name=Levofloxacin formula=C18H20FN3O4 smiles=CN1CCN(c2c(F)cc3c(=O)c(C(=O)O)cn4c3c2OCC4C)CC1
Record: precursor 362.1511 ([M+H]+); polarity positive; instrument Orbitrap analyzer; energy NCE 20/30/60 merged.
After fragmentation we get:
BEGIN PEAKS
318.161;1.000 C17H21FN3O2+
261.104;0.702 C14H14FN2O2+
362.151;0.517 C18H21FN3O4+
221.073;0.346 C11H10FN2O2+
58.065;0.344 C3H8N+
219.057;0.214 C11H8FN2O2+
70.065;0.172 C4H8N+
205.041;0.161 C10H6FN2O2+
179.038;0.101 C9H6FNO2+
205.078;0.094 C11H10FN2O+
193.041;0.065 C9H6FN2O2+
72.081;0.065 C4H10N+
END PEAKS
